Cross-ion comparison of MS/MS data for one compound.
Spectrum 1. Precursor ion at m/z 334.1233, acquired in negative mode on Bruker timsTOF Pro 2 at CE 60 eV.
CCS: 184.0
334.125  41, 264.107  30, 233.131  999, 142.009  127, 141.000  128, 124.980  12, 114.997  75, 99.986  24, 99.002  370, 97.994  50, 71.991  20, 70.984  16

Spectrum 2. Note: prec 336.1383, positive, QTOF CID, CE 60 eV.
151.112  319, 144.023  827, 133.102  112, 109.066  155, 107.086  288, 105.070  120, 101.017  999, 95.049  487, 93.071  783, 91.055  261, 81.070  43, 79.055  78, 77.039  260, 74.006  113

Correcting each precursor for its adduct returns 335.1306 from 334.1233 as [M-H]-; 335.1310 from 336.1383 as [M+H]+.
Anyone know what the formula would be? C16H21N3O3S. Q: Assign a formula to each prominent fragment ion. from the [M+H]+ precursor, 151.112 C10H15O+; 144.023 C4H6N3OS+; 101.017 C3H5N2S+; 95.049 C6H7O+; 93.071 C7H9+. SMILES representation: NC(=O)c1cnc(NC(=O)CC23CC4CC(CC(O)(C4)C2)C3)s1. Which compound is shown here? 2-[2-(3-hydroxyadamantan-1-yl)acetamido]-1,3-thiazole-5-carboxamide.
